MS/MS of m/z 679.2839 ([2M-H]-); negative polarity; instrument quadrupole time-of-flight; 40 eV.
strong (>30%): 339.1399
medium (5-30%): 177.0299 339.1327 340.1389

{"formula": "C17H17FN6O", "precursor_ion": "C34H33F2N12O2-"}
